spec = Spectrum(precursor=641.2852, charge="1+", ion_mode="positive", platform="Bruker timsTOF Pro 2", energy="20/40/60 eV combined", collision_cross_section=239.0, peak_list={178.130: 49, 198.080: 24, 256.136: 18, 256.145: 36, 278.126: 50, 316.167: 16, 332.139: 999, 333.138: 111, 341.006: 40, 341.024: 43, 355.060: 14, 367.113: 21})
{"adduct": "[2M+Na]+", "formula": "C18H19N3O2", "smiles": "Cc1cc(C)n(-c2ccccc2CNC(=O)c2occc2C)n1", "name": "N-{[2-(3,5-dimethyl-1H-pyrazol-1-yl)phenyl]methyl}-3-methylfuran-2-carboxamide"}
